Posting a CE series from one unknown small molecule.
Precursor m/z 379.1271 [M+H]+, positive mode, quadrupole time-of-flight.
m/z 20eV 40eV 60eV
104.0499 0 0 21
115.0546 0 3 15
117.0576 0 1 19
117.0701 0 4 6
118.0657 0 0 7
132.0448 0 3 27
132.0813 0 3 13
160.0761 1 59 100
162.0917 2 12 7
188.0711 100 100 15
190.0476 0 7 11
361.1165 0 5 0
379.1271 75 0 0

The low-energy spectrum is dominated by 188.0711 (C11H10NO2+), the high-energy spectrum by 160.0761 (C10H10NO+).
FRAGMENTS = 190.0476 C8H7F3NO+; 188.0711 C11H10NO2+; 162.0917 C10H12NO+; 160.0761 C10H10NO+; 132.0813 C9H10N+; 132.0448 C8H6NO+; 117.0576 C8H7N+; 115.0546 C9H7+
FORMULA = C19H17F3N2O3
SMILES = O=C(Nc1ccc(OCC(F)(F)F)cc1)c1cccc(N2CCCC2=O)c1
